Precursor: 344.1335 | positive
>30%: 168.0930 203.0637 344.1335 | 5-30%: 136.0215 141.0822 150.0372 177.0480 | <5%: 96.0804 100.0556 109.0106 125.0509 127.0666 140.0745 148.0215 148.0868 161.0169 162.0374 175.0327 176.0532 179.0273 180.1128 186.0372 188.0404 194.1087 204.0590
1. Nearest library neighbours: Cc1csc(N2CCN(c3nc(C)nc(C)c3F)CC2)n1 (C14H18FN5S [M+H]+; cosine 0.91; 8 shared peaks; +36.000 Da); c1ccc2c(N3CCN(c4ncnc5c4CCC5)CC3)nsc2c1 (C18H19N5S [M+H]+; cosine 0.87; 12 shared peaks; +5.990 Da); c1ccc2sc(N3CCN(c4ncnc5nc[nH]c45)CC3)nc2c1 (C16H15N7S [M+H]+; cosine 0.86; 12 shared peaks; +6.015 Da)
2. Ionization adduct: [M+H]+
3. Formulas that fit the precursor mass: C17H18FN5S (-1.4 ppm), C15H21NO8 (-1.4 ppm), C12H21F3N3O3P (-3.0 ppm), C12H21N7OS2 (+3.9 ppm), C14H19F2N5OS (-4.7 ppm); 29 CHNOPSFCl formulas within 5 ppm
4. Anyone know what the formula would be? C17H18FN5S
5. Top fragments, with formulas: 203.0637 C11H11N2S+, 177.0480 C9H9N2S+, 168.0930 C8H11FN3+, 136.0215 C7H6NS+, 125.0509 C6H6FN2+
6. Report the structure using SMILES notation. Cc1nc(C)c(F)c(N2CCN(c3nc4ccccc4s3)CC2)n1
7. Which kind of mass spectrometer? Orbitrap ID-X
8. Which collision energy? merged NCE 20/45/60
